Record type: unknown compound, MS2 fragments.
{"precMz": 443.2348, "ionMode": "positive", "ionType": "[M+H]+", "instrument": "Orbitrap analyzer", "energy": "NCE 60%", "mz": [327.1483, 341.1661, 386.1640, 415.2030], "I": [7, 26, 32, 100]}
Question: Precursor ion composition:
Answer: C28H31N2O3+
Question: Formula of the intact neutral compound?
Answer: C28H30N2O3
Question: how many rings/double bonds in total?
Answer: 15
Question: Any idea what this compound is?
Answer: RHODAMINE 6G
Question: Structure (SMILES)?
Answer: CCN=c1cc2oc3cc(NCC)c(C)cc3c(-c3ccccc3C(=O)OCC)c-2cc1C
